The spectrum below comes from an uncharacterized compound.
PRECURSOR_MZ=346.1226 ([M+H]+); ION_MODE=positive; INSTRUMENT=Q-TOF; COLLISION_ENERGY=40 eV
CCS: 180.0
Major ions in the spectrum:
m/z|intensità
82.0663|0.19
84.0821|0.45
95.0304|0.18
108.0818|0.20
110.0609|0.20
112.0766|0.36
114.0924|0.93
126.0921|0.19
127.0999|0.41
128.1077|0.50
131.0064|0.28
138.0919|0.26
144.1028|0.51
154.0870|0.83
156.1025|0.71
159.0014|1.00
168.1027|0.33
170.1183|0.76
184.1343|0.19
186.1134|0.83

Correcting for [M+H]+, the parent compound comes out at 346.1226 - 1.0073 = 345.1153 Da.
Mass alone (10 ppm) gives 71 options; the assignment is C16H21ClFNO4, error +2.9 ppm, RDBE 6.
Consistent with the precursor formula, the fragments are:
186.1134 C9H16NO3+, loss of C7H6ClFO
170.1183 C9H16NO2+, loss of C7H6ClFO2
159.0014 C7H5ClFO+, loss of C9H17NO3
156.1025 C8H14NO2+, loss of C8H8ClFO2
144.1028 C7H14NO2+, loss of C9H8ClFO2
128.1077 C7H14NO+, loss of C9H8ClFO3
114.0924 C6H12NO+, loss of C10H10ClFO3
Our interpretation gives 2-(2-chloro-4-fluorophenoxy)-1-[6-(methoxymethyl)-2,2-dimethylmorpholin-4-yl]ethan-1-one (C16H21ClFNO4): COCC1CN(C(=O)COc2ccc(F)cc2Cl)CC(C)(C)O1
